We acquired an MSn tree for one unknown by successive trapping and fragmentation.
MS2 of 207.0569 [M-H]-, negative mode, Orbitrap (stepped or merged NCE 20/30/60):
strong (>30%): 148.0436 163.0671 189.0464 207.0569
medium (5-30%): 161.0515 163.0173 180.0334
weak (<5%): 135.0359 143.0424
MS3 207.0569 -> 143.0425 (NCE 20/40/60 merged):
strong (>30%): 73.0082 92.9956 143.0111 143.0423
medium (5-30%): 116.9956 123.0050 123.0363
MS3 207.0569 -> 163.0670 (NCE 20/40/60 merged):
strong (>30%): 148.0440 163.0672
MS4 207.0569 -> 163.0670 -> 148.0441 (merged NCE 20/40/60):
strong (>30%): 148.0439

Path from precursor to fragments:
C10H8FN2O2- -(CO2)-> C9H8FN2- -(CH3)-> C8H5FN2-
Question: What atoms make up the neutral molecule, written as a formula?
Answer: C10H9FN2O2
Question: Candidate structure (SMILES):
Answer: C(=O)(O)CCc1nc2c(F)cccc2[nH]1
